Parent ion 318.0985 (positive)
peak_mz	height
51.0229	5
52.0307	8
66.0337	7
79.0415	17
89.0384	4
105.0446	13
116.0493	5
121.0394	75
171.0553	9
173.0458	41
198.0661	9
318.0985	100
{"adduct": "[M+H]+", "neutral_mass": "317.0913", "formula": "C17H11N5O2", "precursor_ion": "C17H12N5O2+", "fragments": "171.0553 C10H7N2O+, 79.0415 C5H5N+", "rdbe": "15", "smiles": "O=c1ccn(-c2ccccc2)nc1-c1nc(-c2ccncc2)no1", "instrument": "Orbitrap ID-X, MSn scans merged into one pseudo-MS2", "collision_energy": "stepped or merged NCE 20/40/45/60"}
